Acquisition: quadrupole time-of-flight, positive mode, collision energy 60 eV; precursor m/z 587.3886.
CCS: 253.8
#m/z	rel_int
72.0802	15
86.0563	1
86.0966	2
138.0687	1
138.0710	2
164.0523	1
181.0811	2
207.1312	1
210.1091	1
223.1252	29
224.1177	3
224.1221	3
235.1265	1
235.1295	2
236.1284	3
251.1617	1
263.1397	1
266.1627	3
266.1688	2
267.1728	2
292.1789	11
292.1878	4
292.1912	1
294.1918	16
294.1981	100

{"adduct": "[2M+H]+", "formula": "C16H24FN3O", "fragments": "294.1981 C16H25FN3O+, 224.1177 C14H14N3+, 72.0802 C4H10N+", "groups": "amide; tertiary amine; aniline nitrogen; benzene ring; piperazine; aryl fluoride", "smiles": "CCN1CCN(c2ccc(C(=O)NC(C)C)cc2F)CC1"}
